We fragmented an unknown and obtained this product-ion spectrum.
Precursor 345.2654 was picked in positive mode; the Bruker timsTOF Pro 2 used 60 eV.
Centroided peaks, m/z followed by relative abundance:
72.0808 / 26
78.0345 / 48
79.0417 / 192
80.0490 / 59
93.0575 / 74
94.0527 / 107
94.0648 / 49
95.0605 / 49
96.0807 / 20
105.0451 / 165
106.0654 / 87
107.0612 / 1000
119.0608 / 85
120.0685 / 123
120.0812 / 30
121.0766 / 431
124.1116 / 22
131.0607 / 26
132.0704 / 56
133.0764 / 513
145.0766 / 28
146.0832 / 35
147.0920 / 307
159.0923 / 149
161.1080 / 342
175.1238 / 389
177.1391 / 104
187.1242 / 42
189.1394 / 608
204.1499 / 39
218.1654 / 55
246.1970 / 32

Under [M+H]+, neutral M equals 345.2654 - 1.0073 = 344.2581 Da.
How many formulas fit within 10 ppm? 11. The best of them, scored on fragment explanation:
C20H32N4O +1.5 ppm, 96%
C17H33FN4O2 -1.8 ppm, 12%
C10H30F2N10O +2.6 ppm, 12%
C13H29FN10 +6.0 ppm, 46%
In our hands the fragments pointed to C20H32N4O: +1.5 ppm, RDBE 7.
Fragment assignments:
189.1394 C12H17N2+, loss of C8H16N2O
175.1238 C11H15N2+, loss of C9H18N2O
161.1080 C10H13N2+, loss of C10H20N2O
147.0920 C9H11N2+, loss of C11H22N2O
133.0764 C8H9N2+, loss of C12H24N2O
121.0766 C7H9N2+, loss of C13H24N2O
107.0612 C6H7N2+, loss of C14H26N2O
105.0451 C6H5N2+, loss of C14H28N2O
79.0417 C5H5N+, loss of C15H28N3O
Our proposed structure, CC(C)N1CCC(N(C)CCC2CCN(c3ccncc3)CC2)C1=O, matches the formula C20H32N4O.
